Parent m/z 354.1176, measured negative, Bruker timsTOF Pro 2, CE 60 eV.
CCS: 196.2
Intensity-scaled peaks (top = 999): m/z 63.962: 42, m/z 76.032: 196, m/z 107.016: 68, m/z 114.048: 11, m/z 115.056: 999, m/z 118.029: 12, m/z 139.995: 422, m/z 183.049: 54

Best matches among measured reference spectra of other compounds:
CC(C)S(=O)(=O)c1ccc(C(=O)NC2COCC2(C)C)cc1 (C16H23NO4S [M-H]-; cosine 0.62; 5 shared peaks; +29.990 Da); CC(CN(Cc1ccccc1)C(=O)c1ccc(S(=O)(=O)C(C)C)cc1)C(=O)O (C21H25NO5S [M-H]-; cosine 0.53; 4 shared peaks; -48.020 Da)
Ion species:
[M-H]-
Calculate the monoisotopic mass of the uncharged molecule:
355.1242
What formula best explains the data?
C20H21NO3S
Annotated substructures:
amide, sulfone, benzene ring
Inferred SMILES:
CC(C)S(=O)(=O)c1ccc(C(=O)NC2C3Cc4ccccc4C32)cc1
